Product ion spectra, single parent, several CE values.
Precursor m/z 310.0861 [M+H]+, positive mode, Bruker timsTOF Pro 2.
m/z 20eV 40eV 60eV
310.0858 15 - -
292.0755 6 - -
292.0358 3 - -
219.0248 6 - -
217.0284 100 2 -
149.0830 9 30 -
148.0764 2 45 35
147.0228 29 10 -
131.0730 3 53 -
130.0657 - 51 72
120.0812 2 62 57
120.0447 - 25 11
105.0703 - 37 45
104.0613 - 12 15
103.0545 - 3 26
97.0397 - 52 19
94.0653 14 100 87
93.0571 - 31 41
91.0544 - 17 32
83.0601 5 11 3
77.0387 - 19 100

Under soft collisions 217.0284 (C7H9N2O4S+) leads; under hard collisions 77.0387 (C6H5+) leads.
Fragments	217.0284 C7H9N2O4S+, 148.0764 C9H10NO+, 131.0730 C9H9N+, 130.0657 C9H8N+, 120.0812 C8H10N+, 120.0447 C7H6NO+, 97.0397 C4H5N2O+, 94.0653 C6H8N+
Formula	C13H15N3O4S
Smiles	O=S(=O)(Cc1noc(C)n1)C(C)C(=O)Nc1ccccc1
